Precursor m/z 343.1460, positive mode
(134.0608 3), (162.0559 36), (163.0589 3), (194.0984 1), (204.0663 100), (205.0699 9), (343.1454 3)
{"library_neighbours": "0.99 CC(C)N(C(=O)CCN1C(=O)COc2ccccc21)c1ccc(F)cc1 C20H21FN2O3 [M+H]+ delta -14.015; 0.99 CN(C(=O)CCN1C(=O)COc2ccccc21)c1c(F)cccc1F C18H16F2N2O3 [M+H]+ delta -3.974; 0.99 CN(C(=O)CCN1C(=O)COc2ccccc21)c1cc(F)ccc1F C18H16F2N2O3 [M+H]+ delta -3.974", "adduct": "[M+H]+", "neutral_mass": "342.1380", "formula": "C19H19FN2O3", "precursor_ion": "C19H20FN2O3+", "fragments": "204.0663 C11H10NO3+", "smiles": "CCN(C(=O)CCN1C(=O)COc2ccccc21)c1cccc(F)c1", "instrument": "Bruker timsTOF Pro 2", "collision_energy": "20 eV"}
